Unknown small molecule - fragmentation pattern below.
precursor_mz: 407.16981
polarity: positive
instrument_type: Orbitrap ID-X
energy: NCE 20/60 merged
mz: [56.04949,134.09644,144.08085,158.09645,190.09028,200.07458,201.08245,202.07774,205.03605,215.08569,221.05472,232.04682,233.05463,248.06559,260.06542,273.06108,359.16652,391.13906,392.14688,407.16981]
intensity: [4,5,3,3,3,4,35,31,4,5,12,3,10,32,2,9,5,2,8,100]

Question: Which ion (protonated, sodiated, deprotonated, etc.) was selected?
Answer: [M+H]+
Question: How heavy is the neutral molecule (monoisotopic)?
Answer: 406.1627
Question: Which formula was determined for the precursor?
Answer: C23H24FN4S+
Question: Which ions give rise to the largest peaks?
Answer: 392.14688 C22H21FN4S+; 273.06108 C13H10FN4S+; 134.09644 C9H12N+
Question: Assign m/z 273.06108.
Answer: C13H10FN4S+
Question: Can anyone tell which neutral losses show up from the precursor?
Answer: CH3 (a methyl radical) to 392.14688
Question: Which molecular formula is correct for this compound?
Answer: C23H23FN4S
Question: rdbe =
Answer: 14
Question: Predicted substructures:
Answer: aniline nitrogen, benzene ring, imidazole, thiazole, aryl fluoride
Question: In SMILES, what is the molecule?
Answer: c1(C)cc(C)c(CC)cc1Nc1nc(-c2ccc(-n3cnc(C)c3)c(F)c2)cs1
